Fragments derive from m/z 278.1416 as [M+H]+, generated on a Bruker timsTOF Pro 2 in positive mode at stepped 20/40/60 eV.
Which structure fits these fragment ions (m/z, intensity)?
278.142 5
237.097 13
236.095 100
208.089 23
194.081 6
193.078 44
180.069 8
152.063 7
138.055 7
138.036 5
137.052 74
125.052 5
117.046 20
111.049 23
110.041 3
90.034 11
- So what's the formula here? C13H16FN5O
- Molecular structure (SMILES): CCC(=O)Nc1ccc(-c2nnnn2C(C)C)c(F)c1
